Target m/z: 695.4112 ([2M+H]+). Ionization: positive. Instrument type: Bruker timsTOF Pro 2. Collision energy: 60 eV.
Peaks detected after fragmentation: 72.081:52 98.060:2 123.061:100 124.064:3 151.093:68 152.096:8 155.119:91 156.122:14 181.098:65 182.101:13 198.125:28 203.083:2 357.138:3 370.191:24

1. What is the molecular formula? C19H26FN3O2
2. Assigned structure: CCC(NC(=O)NCC1CC(=O)N(C2CC2)C1)c1ccc(C)c(F)c1
